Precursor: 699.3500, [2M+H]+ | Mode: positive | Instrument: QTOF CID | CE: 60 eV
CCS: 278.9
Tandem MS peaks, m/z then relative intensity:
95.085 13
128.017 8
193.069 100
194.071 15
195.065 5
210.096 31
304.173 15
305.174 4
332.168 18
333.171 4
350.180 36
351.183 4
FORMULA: C19H27NO3S
FRAGMENTS: 350.180 C19H28NO3S+, 332.168 C19H26NO2S+, 304.173 C18H26NOS+, 210.096 C11H16NOS+, 193.069 C11H13OS+, 128.017 C5H6NOS+, 95.085 C7H11+
SMILES: O=C(NC1CCCC(C(=O)O)CC1)c1csc(C2CCCCC2)c1
NAME: 4-(5-cyclohexylthiophene-3-amido)cycloheptane-1-carboxylic acid
